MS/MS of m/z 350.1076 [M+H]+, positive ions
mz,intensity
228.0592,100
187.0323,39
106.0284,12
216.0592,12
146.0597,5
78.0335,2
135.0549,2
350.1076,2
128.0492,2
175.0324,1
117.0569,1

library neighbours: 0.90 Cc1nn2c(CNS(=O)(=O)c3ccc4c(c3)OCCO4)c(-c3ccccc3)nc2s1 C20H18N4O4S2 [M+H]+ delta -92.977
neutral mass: 349.0997
candidate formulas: C18H15N5OS (+1.7 ppm), C15H13F6N3 (-3.0 ppm), C16H20N3O2PS (-3.0 ppm), C10H25ClN3O4PS (+3.2 ppm), C12H17F2N5O3S (-4.9 ppm); 40 CHNOPSFCl formulas within 5 ppm
formula: C18H15N5OS
fragments: 228.0592 C12H10N3S+; 216.0592 C11H10N3S+; 106.0284 C6H4NO+
smiles: c1(-c2ccccc2)nc2sc(C)nn2c1CNC(=O)c1cccnc1
name: N-({2-METHYL-6-PHENYLIMIDAZO[2,1-B][1,3,4]THIADIAZOL-5-YL}METHYL)PYRIDINE-3-CARBOXAMIDE
instrument: Orbitrap ID-X
collision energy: 45% (normalized)
